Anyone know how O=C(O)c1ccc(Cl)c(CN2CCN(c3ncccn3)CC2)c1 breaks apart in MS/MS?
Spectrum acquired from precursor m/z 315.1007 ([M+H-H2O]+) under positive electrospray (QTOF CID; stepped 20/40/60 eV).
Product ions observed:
**ABUNDANT (>30%)** 180.0578 315.1014 197.0844
**LESS ABUNDANT (5-30%)** 111.0001 138.0108 119.0244 140.0263 178.0423 117.0577 144.0809 130.0656 91.0297
CCS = 181.8
